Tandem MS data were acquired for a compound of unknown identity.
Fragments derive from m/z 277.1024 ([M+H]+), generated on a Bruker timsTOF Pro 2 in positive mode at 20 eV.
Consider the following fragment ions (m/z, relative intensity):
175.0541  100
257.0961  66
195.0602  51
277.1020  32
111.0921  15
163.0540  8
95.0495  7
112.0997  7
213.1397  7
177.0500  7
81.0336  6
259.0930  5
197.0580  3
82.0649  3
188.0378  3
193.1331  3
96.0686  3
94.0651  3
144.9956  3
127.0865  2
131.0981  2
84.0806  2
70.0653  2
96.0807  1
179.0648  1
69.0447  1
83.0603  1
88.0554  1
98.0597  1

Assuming [M+H]+, subtracting the adduct gives 277.1024 - 1.0073 = 276.0951 Da for the neutral.
Note: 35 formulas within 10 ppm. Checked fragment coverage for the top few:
C9H11F3N6O +1.7 ppm, 96%
C11H17FN2O3S +2.7 ppm, 99%
C12H10F2N6 +5.9 ppm, 86%
m/z 144.9956 unexplained by C9H11F3N6O; explained by C11H17FN2O3S as C5H5O3S+.
Top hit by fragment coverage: C11H17FN2O3S [+2.7 ppm, RDBE 4]
Product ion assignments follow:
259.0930 C11H16FN2O2S+, loss of water (H2O)
257.0961 C11H17N2O3S+, loss of hydrogen fluoride (FH)
195.0602 C6H12FN2O2S+, loss of C5H6O
177.0500 C6H10FN2OS+, loss of C5H8O2
175.0541 C6H11N2O2S+, loss of C5H7FO
163.0540 C5H11N2O2S+, loss of C6H7FO
112.0997 C6H12N2+, loss of C5H6FO3S
111.0921 C6H11N2+, loss of C5H7FO3S
81.0336 C5H5O+, loss of C6H13FN2O2S
Fragment-to-structure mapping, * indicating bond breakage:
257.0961 *C1(C)CNCCN(S(=O)(=O)c2ccc(C)o2)C1
195.0602 *S(=O)(=O)N1CCNCC(C)(F)C1
175.0541 *C1(C)CNCCN(S(*)(=O)=O)C1
112.0997 *N1CCNCC(*)(C)C1
Everything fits 6-fluoro-6-methyl-1-[(5-methylfuran-2-yl)sulfonyl]-1,4-diazepane, C11H17FN2O3S, SMILES c1cc(C)oc1S(=O)(=O)N1CCNCC(C)(F)C1.
